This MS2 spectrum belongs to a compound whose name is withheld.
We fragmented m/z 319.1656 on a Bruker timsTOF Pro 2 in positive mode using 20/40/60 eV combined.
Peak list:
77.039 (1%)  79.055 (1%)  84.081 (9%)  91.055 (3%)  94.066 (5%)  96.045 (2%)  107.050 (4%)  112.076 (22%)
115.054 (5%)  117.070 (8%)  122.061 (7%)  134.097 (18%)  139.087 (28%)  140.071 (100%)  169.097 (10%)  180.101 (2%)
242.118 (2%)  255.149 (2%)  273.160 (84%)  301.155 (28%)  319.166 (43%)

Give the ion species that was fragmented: [M+H]+
State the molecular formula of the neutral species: C17H22N2O4
Enter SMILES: CN1CCC(C(=O)NCC(C)(C(=O)O)c2ccccc2)CC1=O
